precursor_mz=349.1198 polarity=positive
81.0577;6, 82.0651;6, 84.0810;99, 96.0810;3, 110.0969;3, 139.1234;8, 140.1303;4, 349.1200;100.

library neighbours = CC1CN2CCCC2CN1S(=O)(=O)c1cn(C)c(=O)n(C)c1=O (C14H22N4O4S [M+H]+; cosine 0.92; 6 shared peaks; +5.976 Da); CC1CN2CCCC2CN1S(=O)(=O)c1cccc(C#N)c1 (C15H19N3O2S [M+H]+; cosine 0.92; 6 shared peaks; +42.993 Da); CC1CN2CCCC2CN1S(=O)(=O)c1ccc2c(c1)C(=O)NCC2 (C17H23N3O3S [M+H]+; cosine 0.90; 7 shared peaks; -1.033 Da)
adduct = [M+H]+
formula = C15H19F3N2O2S
fragments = 140.1303 C8H16N2+, 139.1234 C8H15N2+, 84.0810 C5H10N+, 82.0651 C5H8N+, 81.0577 C5H7N+
groups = tertiary amine; sulfonamide; benzene ring; piperazine; pyrrolidine; trifluoromethyl
smiles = CC1CN2CCCC2CN1S(=O)(=O)c1ccccc1C(F)(F)F
name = 3-methyl-2-[2-(trifluoromethyl)benzenesulfonyl]-octahydropyrrolo[1,2-a]pyrazine
instrument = Bruker timsTOF Pro 2
collision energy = 20/40/60 eV combined
ccs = 170.0
